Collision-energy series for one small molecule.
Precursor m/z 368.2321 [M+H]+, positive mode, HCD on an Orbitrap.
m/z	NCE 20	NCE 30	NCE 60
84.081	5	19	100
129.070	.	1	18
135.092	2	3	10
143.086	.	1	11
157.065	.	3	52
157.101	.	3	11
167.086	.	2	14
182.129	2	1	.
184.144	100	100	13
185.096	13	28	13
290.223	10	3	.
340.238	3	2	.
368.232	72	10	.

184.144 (C9H18N3O+) dominates at low energy and 84.081 (C5H10N+) at high energy.
Q: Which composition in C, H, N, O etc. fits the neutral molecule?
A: C22H29N3O2
Q: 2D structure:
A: O=C(C1CC12CCCc1ccccc12)N1CCCC(N2CCNCC2=O)C1
